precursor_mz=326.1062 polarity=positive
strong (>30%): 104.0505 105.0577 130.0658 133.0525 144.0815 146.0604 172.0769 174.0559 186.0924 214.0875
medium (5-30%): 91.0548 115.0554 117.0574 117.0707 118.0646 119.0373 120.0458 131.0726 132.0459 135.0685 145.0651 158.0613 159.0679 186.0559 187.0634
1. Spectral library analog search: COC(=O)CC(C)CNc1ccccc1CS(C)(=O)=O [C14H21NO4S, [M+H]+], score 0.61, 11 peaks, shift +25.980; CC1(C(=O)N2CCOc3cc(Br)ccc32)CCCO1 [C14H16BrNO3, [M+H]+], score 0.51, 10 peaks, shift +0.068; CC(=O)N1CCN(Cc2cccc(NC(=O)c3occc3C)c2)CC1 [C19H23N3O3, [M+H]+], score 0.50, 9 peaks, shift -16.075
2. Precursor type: [M+H]+
3. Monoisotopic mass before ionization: 325.0984
4. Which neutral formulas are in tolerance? C10H18Cl2FN7 (+1.4 ppm), C15H19NO5S (+1.6 ppm), C10H20ClN5O3S (+4.3 ppm), C11H15N7O3S (+9.9 ppm); 58 CHNOPSFCl formulas within 10 ppm
5. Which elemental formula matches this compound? C15H19NO5S
6. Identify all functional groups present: amide; sulfone; methoxy; benzene ring
7. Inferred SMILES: COC(C(=O)N1CCOc2ccc(S(C)(=O)=O)cc21)C1CC1
8. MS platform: Bruker timsTOF Pro 2
9. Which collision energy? 60 eV
10. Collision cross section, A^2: 176.0
